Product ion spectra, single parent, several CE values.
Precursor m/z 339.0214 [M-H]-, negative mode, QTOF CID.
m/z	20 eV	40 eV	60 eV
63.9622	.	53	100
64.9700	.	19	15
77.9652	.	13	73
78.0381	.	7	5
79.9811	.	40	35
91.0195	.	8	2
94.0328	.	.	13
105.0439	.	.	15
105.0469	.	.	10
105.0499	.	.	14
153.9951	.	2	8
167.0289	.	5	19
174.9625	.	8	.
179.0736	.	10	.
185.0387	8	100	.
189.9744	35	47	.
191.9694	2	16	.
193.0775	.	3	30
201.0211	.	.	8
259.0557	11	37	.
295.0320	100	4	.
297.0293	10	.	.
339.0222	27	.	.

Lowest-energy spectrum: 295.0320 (C13H12ClN2O2S-) on top. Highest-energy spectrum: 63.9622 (O2S-) on top.
fragments	295.0320 C13H12ClN2O2S-, 259.0557 C13H11N2O2S-, 189.9744 C6H5ClNO2S-, 185.0387 C7H9N2O2S-, 167.0289 C7H7N2OS-, 105.0439 C6H5N2-, 79.9811 H2NO2S-, 77.9652 NO2S-
formula	C14H13ClN2O4S
smiles	CC(NS(=O)(=O)c1cc(C(=O)O)ccc1Cl)c1ccccn1
